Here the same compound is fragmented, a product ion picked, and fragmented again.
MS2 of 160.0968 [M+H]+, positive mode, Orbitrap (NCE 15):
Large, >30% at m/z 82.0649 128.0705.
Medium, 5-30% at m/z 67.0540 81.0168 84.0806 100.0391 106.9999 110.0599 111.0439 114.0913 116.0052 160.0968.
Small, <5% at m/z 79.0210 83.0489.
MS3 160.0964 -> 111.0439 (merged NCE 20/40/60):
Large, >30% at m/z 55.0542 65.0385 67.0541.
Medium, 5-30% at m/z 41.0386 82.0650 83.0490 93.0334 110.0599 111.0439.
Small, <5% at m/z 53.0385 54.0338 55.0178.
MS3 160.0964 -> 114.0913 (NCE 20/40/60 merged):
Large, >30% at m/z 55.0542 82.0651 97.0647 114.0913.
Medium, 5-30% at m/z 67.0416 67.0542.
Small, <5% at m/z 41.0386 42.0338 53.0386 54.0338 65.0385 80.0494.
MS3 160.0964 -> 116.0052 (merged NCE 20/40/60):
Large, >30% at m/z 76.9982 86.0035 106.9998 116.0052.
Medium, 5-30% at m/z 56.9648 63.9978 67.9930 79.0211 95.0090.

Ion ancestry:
C7H14NO3+ -(CH7NO)-> C6H7O2+
C7H14NO3+ -(CH2O2)-> C6H12NO+
Determine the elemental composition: C7H13NO3
Can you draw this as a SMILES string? COC1(C(N)C(=O)O)CCC1
Name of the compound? 2-Amino-2-(1-methoxycyclobutyl)acetic acid
